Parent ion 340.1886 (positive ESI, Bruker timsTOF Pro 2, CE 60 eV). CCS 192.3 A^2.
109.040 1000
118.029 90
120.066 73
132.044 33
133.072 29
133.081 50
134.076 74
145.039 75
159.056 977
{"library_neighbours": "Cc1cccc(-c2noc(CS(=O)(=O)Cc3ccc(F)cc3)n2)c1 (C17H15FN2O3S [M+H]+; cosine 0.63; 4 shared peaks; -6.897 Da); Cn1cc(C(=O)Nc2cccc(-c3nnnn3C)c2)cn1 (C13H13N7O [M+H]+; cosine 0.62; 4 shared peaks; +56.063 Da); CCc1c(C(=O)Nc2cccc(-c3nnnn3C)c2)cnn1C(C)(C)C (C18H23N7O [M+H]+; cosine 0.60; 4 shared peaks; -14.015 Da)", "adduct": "[M+H]+", "neutral_mass": "339.1808", "formula": "C17H21N7O", "smiles": "Cc1cc(C(=O)Nc2cccc(-c3nnnn3C)c2)nn1C(C)(C)C"}
